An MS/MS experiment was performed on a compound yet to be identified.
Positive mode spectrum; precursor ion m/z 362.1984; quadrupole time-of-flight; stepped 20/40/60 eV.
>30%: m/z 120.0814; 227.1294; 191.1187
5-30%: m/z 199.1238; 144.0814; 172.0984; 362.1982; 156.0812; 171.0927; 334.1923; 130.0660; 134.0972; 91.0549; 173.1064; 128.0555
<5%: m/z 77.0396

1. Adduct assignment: [M+H]+
2. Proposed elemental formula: C21H23N5O
3. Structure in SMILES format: N1(C(C)C(=O)Nc2ccccc2C)CCc2c(nnn2-c2ccccc2)C1
